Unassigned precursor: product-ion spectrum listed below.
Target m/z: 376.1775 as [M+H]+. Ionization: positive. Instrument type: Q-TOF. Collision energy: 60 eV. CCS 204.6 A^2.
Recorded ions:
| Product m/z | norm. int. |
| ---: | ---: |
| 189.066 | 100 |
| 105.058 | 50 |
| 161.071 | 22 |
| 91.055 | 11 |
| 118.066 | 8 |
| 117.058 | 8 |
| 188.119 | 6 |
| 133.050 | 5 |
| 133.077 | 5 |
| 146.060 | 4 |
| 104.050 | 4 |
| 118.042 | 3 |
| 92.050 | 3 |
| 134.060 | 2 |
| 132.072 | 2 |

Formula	C21H21N5O2
Smiles	Cc1ccccc1-c1cc(NC(=O)c2ccc(N3CCNC3=O)cc2)n(C)n1
Name	N-[1-methyl-3-(2-methylphenyl)-1H-pyrazol-5-yl]-4-(2-oxoimidazolidin-1-yl)benzamide
